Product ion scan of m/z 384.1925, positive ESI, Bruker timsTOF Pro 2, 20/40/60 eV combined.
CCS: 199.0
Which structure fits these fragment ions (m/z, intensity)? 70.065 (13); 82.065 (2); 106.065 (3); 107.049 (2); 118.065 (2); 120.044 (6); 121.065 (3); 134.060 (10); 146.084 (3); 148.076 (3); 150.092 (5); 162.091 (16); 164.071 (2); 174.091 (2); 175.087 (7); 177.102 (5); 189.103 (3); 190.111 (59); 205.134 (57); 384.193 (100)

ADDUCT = [M+H]+
FRAGMENTS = 205.134 C12H17N2O+, 190.111 C11H14N2O+, 162.091 C10H12NO+, 134.060 C8H8NO+, 70.065 C4H8N+
FORMULA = C21H25N3O4
SMILES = COc1ccccc1N1CCN(CC(=O)Nc2ccc3c(c2)OCCO3)CC1
